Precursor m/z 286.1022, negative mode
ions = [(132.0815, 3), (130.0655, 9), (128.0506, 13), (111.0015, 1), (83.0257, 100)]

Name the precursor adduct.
[M-H]-
Molecular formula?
C15H17N3OS
Can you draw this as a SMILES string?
c12ccccc1N(Cc1csc(NC(C)=O)n1)CCC2
Instrument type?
Bruker timsTOF Pro 2
Which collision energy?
60 eV
CCS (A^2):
173.4
